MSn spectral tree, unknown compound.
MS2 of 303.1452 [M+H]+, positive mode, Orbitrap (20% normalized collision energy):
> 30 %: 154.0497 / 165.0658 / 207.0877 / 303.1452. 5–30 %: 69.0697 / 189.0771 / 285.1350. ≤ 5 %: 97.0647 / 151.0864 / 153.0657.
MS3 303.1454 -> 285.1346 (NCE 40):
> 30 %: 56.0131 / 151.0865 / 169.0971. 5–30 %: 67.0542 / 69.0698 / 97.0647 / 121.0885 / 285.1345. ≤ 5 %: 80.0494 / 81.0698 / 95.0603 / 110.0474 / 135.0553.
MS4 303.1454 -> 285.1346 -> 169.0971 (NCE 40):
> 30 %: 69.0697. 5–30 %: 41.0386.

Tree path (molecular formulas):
C15H19N4O3+ -(H2O)-> C15H17N4O2+
Chemical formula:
C15H18N4O3
Give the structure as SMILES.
o1nc(CNC(=O)c2coc(C3CC3)n2)nc1C1CCCC1
Compound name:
N-[(5-cyclopentyl-1,2,4-oxadiazol-3-yl)methyl]-2-cyclopropyl-1,3-oxazole-4-carboxamide
